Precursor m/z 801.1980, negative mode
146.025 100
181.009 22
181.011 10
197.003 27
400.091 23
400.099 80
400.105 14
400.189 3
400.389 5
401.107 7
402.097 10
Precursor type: [2M-H]-
Identify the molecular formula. C19H19N3O5S
Formula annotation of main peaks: 197.003 C7H5N2O3S-; 181.009 C7H5N2O2S-; 146.025 C8H4NO2-
double_bond_equivalents: 12
Functional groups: amide, imide, sulfonamide, benzene ring
Predicted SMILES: CC(C)C(C(=O)Nc1ccc(S(N)(=O)=O)cc1)N1C(=O)c2ccccc2C1=O
Name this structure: 2-(1,3-dioxo-2,3-dihydro-1H-isoindol-2-yl)-3-methyl-N-(4-sulfamoylphenyl)butanamide
MS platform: Bruker timsTOF Pro 2
Energy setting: 60 eV
Collision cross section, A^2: 268.9
